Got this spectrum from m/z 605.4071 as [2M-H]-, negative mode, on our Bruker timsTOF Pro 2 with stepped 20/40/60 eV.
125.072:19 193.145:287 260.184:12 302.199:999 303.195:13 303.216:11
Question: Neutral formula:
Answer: C16H25N5O
Question: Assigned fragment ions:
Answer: 302.199 C16H24N5O-, 193.145 C10H17N4-
Question: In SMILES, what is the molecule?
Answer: Cc1noc(C)c1CN1CCCCC1c1n[nH]c(C(C)C)n1
